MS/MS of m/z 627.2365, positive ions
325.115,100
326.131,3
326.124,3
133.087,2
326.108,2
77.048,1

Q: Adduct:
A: [2M+Na]+
Q: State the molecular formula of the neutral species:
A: C14H17F3N2O2
Q: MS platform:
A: Bruker timsTOF Pro 2
Q: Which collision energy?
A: 20/40/60 eV combined
Q: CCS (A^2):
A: 242.3
